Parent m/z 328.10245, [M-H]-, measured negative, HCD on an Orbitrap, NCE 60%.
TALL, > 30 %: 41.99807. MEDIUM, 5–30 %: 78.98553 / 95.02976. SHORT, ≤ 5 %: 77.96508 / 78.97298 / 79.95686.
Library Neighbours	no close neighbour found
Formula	C15H20FNO4S
Precursor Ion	C15H19FNO4S-
Diagnostic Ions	41.99807 = cyanate
Smiles	O=C(CCC1CCCOC1)NS(=O)(=O)Cc1cccc(F)c1
